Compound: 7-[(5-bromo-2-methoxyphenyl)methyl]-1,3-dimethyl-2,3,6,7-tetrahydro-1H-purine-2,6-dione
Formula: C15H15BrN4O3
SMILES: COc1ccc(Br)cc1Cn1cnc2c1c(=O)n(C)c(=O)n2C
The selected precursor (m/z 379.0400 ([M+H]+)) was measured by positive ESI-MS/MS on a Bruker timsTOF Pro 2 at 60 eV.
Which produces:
90.0467(1.00)|168.9651(0.78)|89.0389(0.44)|92.0626(0.11)|120.0570(0.03)|198.9757(0.03)
CCS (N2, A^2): 180.2
